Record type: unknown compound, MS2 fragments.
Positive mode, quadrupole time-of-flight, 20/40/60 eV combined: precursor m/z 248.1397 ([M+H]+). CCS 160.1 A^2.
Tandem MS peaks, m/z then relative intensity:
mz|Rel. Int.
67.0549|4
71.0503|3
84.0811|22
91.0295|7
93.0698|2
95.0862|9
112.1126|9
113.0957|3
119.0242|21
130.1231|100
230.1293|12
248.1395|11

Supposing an [M+H]+ ion, M works out to 248.1397 - 1.0073 = 247.1324 Da.
10 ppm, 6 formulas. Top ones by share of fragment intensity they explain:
C13H17N3O2 +1.4 ppm, 97%
C10H18FN3O3 -3.2 ppm, 76%
C11H22NO3P -5.3 ppm, 76%
C13H17N3O2 was retained as the molecular formula: +1.4 ppm, RDBE 7, best fragment agreement.
The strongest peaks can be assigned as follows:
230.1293 C13H16N3O+, loss of water (H2O)
130.1231 C7H16NO+, loss of C6H2N2O
119.0242 C6H3N2O+, loss of C7H15NO
113.0957 C7H13O+, loss of C6H5N3O
112.1126 C7H14N+, loss of C6H4N2O2
95.0862 C7H11+, loss of C6H7N3O2
91.0295 C5H3N2+, loss of C8H15NO2
84.0811 C5H10N+, loss of C8H8N2O2; tetrahydropyridinium (piperidine type)
67.0549 C5H7+, loss of C8H11N3O2
Pieces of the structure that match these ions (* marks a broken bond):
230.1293 *CCC1CCCCN1C(=O)c1cc(C#N)c[nH]1
130.1231 *N1CCCCC1CCO
119.0242 *C(=O)c1cc(C#N)c[nH]1
113.0957 *CCCCC(*)CCO
Compound: N#Cc1c[nH]c(C(=O)N2CCCCC2CCO)c1; Formula: C13H17N3O2
